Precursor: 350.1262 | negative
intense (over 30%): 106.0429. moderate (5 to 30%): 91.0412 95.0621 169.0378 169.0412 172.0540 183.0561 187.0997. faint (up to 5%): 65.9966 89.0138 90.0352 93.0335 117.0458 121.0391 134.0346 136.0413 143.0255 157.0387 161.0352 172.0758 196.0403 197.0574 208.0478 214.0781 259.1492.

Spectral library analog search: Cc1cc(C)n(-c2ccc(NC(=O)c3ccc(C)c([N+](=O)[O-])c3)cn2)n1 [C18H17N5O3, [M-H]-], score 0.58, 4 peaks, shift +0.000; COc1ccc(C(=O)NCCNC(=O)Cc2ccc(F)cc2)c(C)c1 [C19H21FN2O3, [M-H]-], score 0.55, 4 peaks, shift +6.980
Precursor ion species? [M-H]-
Predicted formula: C18H17N5O3
Which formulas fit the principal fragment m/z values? 187.0997 C10H11N4-; 117.0458 C7H5N2-; 95.0621 C5H7N2-; 89.0138 C5HN2-
Neutral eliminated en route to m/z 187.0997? C8H5NO3
Structure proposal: Cc1cc(C)n(-c2ccc(NC(=O)c3cccc([N+](=O)[O-])c3C)cn2)n1
Instrument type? Bruker timsTOF Pro 2
Collision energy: 60 eV
CCS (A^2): 191.9
